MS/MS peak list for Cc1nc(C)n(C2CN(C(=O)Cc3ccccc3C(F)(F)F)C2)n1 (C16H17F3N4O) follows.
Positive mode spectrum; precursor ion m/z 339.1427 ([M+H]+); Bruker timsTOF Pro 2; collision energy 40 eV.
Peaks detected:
major (> 30 %): 98.0718, 159.0426
moderate (5–30 %): 124.0876, 154.0983, 166.0472
minor (≤ 5 %): 109.0453, 139.0361, 153.1139
Ion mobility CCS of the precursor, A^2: 178.0
